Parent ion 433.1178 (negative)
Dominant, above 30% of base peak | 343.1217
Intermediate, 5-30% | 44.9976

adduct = [M+HCOO]-
neutral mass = 388.1190
formula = C20H21ClN2O4
precursor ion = C21H22ClN2O6-
groups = amide; carbamate; benzene ring; aryl chloride
smiles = CCOc1ccc(CC(=O)NCC2CN(c3ccc(Cl)cc3)C(=O)O2)cc1
instrument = Orbitrap ID-X
collision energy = NCE 15%
